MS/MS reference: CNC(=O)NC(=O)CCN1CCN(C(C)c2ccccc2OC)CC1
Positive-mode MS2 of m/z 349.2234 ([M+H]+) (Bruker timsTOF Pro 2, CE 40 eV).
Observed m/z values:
+++, 30-100%: 135.0809 [C9H11O+] | ++, 5-30%: 79.0544 [C6H7+]; 99.0920 [C5H11N2+]; 105.0702 [C8H9+]; 184.1084 [C8H14N3O2+] | +, 0-5%: 77.0389 [C6H5+]; 103.0546 [C8H7+]; 120.0574
